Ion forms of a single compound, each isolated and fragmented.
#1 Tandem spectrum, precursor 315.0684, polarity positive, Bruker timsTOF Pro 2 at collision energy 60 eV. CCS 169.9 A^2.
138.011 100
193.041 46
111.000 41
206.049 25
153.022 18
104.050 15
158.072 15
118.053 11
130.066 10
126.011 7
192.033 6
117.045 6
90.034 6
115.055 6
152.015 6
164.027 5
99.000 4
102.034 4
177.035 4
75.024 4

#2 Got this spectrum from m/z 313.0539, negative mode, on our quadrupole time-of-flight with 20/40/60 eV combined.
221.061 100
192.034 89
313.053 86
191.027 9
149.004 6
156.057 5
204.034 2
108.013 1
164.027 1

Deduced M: 314.0611 from 315.0684 as [M+H]+, 314.0612 from 313.0539 as [M-H]-.
Formula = C12H15ClN4O2S
Fragments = from the [M-H]- precursor, 221.061 C10H10ClN4-, 192.034 C9H7ClN3-, 156.057 C9H6N3-
Smiles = CCS(=O)(=O)NCCc1nc(-c2ccc(Cl)cc2)n[nH]1
